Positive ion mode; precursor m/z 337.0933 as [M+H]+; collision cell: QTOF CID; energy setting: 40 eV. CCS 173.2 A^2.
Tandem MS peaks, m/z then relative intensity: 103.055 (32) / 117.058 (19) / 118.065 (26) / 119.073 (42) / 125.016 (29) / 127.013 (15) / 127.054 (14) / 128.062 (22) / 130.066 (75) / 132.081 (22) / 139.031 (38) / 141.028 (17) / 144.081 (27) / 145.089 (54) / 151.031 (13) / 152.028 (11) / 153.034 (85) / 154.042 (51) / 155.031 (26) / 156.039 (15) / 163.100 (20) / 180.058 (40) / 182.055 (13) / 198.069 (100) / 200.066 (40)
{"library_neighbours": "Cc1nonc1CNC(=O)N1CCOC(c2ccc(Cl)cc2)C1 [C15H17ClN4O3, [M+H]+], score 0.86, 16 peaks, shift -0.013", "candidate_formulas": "C15H14F2N4OS (+1.1 ppm), C14H16ClF3N2O2 (+2.3 ppm), C9H19ClF2N4O3S (+7.7 ppm); 96 CHNOPSFCl formulas within 10 ppm", "formula": "C14H16ClF3N2O2", "smiles": "CC(NC(=O)N1CCOC(c2ccc(Cl)cc2)C1)C(F)(F)F"}
